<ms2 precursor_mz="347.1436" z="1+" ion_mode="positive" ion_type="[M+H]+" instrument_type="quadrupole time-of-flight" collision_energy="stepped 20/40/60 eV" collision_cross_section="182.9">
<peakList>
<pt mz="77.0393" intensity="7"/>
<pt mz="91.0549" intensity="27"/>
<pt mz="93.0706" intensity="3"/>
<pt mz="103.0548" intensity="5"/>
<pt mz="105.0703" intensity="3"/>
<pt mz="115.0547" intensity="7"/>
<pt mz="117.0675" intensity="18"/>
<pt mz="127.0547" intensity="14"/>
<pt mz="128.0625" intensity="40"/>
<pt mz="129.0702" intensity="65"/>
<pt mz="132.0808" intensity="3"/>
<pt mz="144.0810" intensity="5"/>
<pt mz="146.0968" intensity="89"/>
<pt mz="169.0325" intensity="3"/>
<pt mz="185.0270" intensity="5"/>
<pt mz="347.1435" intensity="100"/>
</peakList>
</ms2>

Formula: C18H22N2O3S
Groups: methoxy; secondary amine; sulfonamide; benzene ring; pyrrolidine
Smiles: COc1ccc(C)cc1S(=O)(=O)NC1CNCC1c1ccccc1
